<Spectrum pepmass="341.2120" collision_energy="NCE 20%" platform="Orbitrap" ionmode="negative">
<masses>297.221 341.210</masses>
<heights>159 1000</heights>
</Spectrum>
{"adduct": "[M-H]-", "formula": "C22H30O3", "np_class": "Polyketides > Aromatic polyketides", "smiles": "C(CCCC=CCC=CCC=C)CCCc1cccc(O)c1C(=O)O", "name": "2-Hydroxy-6-pentadeca-8,11,14-trienylbenzoic acid", "main_family": "Anacardiaceae"}
